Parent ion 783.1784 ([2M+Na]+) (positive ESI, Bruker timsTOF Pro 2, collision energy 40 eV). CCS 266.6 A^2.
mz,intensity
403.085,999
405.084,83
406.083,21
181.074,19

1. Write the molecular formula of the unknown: C19H16N4O3S
2. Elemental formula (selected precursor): C38H32N8NaO6S2+
3. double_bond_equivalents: 14
4. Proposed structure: Cc1ccccc1-n1ccnc1S(=O)(=O)Cc1noc(-c2ccccc2)n1
